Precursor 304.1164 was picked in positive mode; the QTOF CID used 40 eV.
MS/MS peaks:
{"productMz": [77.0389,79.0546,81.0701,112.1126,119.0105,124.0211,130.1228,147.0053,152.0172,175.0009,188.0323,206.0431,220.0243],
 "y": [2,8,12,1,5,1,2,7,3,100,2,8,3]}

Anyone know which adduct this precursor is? [M+H]+. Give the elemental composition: C14H16F3NO3. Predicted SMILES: CN(CC1CCCCO1)C(=O)c1cc(F)c(F)c(O)c1F.
